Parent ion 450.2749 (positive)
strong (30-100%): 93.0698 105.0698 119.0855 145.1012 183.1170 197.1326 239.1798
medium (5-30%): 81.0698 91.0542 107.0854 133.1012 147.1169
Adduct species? [M+H]+
Provide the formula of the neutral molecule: C27H35N3O3
Annotate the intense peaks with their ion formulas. 239.1798 C18H23+, 197.1326 C15H17+, 183.1170 C14H15+, 145.1012 C11H13+, 133.1012 C10H13+, 119.0855 C9H11+, 105.0698 C8H9+, 93.0698 C7H9+
Suggested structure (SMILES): O=C1N(C)C(=O)NC12CCN(C(=O)C13CC4CC(C1)CC(c1ccc(C)c(C)c1)(C4)C3)CC2
Instrument: Orbitrap ID-X
Energy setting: NCE 60%
